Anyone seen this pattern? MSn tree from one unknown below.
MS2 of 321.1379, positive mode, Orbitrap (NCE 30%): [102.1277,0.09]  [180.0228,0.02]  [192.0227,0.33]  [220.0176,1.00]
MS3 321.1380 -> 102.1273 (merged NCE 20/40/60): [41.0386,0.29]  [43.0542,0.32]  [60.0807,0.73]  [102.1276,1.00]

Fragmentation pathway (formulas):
C15H21N4O2S+ -(C9H5N3O2S)-> C6H16N+
adduct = [M+H]+
formula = C15H20N4O2S
smiles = CC(C)N(C(=O)CSc1nc(=O)n2ccccc2n1)C(C)C
